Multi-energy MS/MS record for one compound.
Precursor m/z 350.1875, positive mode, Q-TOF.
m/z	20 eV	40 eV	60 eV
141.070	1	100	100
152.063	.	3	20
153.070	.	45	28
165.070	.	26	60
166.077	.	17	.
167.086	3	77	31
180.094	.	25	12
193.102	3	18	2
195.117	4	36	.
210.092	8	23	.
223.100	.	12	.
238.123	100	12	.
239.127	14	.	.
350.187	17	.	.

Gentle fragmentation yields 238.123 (C16H16NO+) as the main ion, while stronger fragmentation makes 141.070 (C11H9+) the main ion.
ADDUCT	[M+H]+
FRAGMENTS	238.123 C16H16NO+, 223.100 C15H13NO+, 210.092 C14H12NO+, 195.117 C15H15+, 193.102 C15H13+, 180.094 C14H12+, 167.086 C13H11+, 166.077 C13H10+
FORMULA	C21H23N3O2
SMILES	Cc1cc(CNC(=O)N2CCC(c3cccc4ccccc34)CC2)no1
